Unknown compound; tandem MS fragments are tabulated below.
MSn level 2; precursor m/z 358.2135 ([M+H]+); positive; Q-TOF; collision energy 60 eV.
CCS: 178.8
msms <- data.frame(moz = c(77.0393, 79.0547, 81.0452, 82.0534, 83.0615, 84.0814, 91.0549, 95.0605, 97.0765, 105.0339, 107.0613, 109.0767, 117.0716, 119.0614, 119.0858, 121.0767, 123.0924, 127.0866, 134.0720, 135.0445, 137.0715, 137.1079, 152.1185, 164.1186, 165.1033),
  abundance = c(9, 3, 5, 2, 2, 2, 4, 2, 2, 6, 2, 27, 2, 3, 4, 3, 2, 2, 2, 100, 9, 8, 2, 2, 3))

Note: [M+H]+ assumed; M = 358.2135 - 1.0073 = 357.2062 Da.
10 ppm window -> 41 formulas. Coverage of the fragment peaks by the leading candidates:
C17H28FN3O4 -0.5 ppm, 100%
C13H27N9OS +0.8 ppm, 100%
C20H27N3O3 +2.7 ppm, 100%
Coverage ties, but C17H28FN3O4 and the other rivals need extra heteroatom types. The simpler C20H27N3O3 is right (+2.7 ppm; RDBE 9).
Fragment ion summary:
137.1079 C8H13N2+, loss of C12H15NO3
137.0715 C7H9N2O+, loss of C13H19NO2
135.0445 C8H7O2+, loss of C12H21N3O; methylenedioxybenzyl or methoxybenzoyl
119.0858 C9H11+, loss of C11H17N3O3
109.0767 C6H9N2+, loss of C14H19NO3
105.0339 C7H5O+, loss of C13H23N3O2
91.0549 C7H7+, loss of C13H21N3O3; benzyl/tropylium
81.0452 C4H5N2+, loss of C16H23NO3
77.0393 C6H5+, loss of C14H23N3O3; phenyl
Pieces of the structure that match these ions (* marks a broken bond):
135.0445 *Cc1ccc2c(c1)OCO2
109.0767 *C(*)c1nccn1CC
81.0452 *Cn1ccnc1*
The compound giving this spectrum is (2S,3S)-N-[4-(1,3-dioxaindan-5-yl)butan-2-yl]-2-(1-ethyl-1H-imidazol-2-yl)oxolan-3-amine, C20H27N3O3, SMILES O1COc2cc(CCC(C)NC3CCOC3c3nccn3CC)ccc21.
